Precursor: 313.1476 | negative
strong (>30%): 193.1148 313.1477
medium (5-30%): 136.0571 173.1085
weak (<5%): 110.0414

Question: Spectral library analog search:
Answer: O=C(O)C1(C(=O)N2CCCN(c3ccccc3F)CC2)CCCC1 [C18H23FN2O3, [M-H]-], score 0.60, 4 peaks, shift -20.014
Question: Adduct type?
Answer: [M-H]-
Question: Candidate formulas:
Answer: C19H23ClN2 (-0.3 ppm), C17H19FN4O (+1.9 ppm), C12H19F5N4 (+6.0 ppm), C11H24ClFN4O3 (+8.8 ppm), C14H23FN4OS (-8.9 ppm); 35 CHNOPSFCl formulas within 10 ppm
Question: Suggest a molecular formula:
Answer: C17H19FN4O
Question: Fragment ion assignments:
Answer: 193.1148 C11H14FN2-; 173.1085 C11H13N2-; 136.0571 C8H7FN-
Question: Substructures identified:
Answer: aniline nitrogen; urea; benzene ring; pyridine; piperazine; aryl fluoride
Question: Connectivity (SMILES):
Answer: C1C(C)N(c2ccccc2F)CCN1C(=O)Nc1cccnc1
Question: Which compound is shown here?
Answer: 4-(2-fluorophenyl)-3-methyl-N-(pyridin-3-yl)piperazine-1-carboxamide
Question: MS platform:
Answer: Bruker timsTOF Pro 2
Question: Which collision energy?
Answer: 20 eV
Question: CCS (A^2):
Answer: 178.4
